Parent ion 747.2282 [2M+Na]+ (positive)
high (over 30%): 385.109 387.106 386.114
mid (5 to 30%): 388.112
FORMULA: C19H20ClFN2O2
RDBE: 10
INSTRUMENT: Bruker timsTOF Pro 2
COLLISION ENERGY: 60 eV
CCS: 282.3
